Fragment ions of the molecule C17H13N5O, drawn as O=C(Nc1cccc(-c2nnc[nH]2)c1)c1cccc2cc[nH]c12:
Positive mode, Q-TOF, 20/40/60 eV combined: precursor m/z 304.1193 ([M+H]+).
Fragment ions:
strong (>30%): 144.0454 116.0502
medium (5-30%): 304.1201 89.0392 118.0659
weak (<5%): 286.1099 161.0831 187.0622
